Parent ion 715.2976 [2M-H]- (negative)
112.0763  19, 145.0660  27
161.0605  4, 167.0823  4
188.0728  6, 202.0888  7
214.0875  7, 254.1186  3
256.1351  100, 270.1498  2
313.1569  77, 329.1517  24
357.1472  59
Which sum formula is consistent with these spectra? C19H22N2O5
Label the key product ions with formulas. 357.1472 C19H21N2O5-, 313.1569 C18H21N2O3-, 256.1351 C16H18NO2-
Q: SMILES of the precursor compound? CNC(=O)C1CCC(C(=O)O)N(C(=O)c2coc3cc(C)c(C)cc23)C1
Which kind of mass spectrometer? Bruker timsTOF Pro 2
Energy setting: 60 eV
CCS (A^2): 244.8
